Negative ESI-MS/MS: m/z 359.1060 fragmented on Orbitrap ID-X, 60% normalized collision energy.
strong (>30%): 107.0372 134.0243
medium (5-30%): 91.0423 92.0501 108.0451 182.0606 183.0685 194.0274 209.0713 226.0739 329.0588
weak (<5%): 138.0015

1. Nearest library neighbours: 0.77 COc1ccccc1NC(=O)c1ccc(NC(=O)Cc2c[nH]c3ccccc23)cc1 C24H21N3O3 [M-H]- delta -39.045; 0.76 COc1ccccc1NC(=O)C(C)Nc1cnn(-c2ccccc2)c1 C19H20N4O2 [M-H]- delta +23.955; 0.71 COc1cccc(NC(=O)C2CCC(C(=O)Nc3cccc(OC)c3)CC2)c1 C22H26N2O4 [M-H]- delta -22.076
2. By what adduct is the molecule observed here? [M-H]-
3. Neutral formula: C18H20N2O4S
4. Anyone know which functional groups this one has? amide, aniline nitrogen, sulfonamide, benzene ring
5. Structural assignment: CCOc1ccccc1NC(=O)c1ccccc1NS(=O)(=O)C1CC1
